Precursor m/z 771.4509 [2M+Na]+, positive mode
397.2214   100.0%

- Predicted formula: C20H30N4O3
- Annotate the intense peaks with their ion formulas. 397.2214 C20H30N4NaO3+
- Which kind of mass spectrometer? Bruker timsTOF Pro 2
- Which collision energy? stepped 20/40/60 eV
- CCS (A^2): 286.2
